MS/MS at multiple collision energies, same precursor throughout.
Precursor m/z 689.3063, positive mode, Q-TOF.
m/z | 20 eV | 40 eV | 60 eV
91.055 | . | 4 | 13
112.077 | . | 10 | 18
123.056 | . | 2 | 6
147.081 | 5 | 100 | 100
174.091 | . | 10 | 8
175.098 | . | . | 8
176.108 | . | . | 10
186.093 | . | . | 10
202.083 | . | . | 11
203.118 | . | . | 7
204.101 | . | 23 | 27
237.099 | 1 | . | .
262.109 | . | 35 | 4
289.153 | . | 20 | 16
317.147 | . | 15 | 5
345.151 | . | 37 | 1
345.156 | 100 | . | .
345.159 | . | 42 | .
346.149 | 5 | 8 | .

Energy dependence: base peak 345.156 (C17H21N4O4+) at low CE -> 147.081 (C10H11O+) at high CE.
1. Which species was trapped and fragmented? [2M+H]+
2. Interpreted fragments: 345.156 C17H21N4O4+, 147.081 C10H11O+, 91.055 C7H7+
3. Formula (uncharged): C17H20N4O4
4. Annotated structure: COc1ccc(C2(NC(=O)c3cn(C4COCC4O)nn3)CC2)cc1
5. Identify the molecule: 1-[(3R,4S)-4-hydroxyoxolan-3-yl]-N-[1-(4-methoxyphenyl)cyclopropyl]-1H-1,2,3-triazole-4-carboxamide
